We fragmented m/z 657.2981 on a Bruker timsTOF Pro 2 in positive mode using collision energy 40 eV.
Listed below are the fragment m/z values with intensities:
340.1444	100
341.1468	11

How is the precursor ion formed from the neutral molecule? [2M+Na]+
Anyone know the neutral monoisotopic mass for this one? 317.1540
What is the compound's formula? C17H20FN3O2
